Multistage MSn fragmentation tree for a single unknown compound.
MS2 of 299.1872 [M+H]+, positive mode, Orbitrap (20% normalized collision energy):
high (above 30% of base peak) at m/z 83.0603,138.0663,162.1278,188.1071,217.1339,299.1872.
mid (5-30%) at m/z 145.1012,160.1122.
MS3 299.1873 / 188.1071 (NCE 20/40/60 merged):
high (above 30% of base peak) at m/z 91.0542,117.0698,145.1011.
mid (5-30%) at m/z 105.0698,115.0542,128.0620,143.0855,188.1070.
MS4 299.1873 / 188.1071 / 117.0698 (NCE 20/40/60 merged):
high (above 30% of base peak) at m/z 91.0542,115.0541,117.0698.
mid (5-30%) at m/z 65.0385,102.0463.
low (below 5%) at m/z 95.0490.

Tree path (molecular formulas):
C17H23N4O+, minus C5H9N3 gives C12H14NO+, minus C3H5NO gives C9H9+
Formula: C17H22N4O
Smiles: Cn1nccc1CNC(=O)N1CCC(Cc2ccccc2)C1
